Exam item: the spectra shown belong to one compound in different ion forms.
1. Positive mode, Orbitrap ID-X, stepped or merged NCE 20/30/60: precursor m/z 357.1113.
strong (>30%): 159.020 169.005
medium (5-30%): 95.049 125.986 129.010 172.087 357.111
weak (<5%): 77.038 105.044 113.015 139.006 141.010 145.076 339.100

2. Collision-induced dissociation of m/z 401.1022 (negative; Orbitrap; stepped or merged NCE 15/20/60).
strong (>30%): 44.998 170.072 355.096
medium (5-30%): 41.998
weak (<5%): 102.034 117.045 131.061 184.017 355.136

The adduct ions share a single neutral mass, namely 356.1040 from 357.1113 as [M+H]+, 356.1040 from 401.1022 as [M+HCOO]-.
- Based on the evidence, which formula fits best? C18H17ClN4O2
- Which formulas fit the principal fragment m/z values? from the [M+H]+ precursor, 172.087 C10H10N3+; 169.005 C8H6ClO2+; 129.010 C6H6ClO+
- Enter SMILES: c1(-n2ncc(CCNC(=O)c3cc(Cl)cc(OC)c3)n2)ccccc1
